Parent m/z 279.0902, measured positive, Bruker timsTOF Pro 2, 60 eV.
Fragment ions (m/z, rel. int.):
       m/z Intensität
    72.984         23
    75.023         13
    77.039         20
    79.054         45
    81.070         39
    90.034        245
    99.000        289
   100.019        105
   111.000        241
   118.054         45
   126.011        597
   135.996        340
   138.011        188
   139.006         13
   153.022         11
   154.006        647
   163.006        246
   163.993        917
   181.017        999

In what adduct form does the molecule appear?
[M+H]+
Which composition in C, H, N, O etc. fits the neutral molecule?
C14H15ClN2O2
SMILES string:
O=c1c2ccc(Cl)cc2ncn1CC1(O)CCCC1
